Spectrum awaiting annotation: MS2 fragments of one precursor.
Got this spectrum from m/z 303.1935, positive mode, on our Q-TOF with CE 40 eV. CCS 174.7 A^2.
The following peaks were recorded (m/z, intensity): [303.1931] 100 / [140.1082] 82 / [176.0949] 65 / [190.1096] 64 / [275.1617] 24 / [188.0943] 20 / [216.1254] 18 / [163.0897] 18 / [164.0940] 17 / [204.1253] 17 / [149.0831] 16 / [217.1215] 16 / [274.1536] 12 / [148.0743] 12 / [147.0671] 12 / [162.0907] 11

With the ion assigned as [M+H]+, the free molecule has mass 303.1935 - 1.0073 = 302.1862.
10 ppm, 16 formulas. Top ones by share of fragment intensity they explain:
C12H23FN6O2 -1.4 ppm, 54%
C15H22N6O +2.4 ppm, 96%
C13H27N4O2P -3.1 ppm, 79%
C14H27ClN4O -3.7 ppm, 74%
C14H26N2O5 +6.8 ppm, 32%
Most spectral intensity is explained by C15H22N6O; it sits at +2.4 ppm with RDBE 8.
Major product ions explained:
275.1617 C13H19N6O+, loss of ethylene (C2H4)
216.1254 C11H14N5+, loss of C4H9NO
190.1096 C9H12N5+, loss of C6H11NO
188.0943 C9H10N5+, loss of C6H13NO
176.0949 C8H10N5+, loss of C7H13NO
164.0940 C7H10N5+, loss of C8H13NO
140.1082 C8H14NO+, loss of C7H9N5
Best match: CCC1C(=O)N(CC)CCN1c1nc(C)nc2c1cnn2C [C15H22N6O]
Alternative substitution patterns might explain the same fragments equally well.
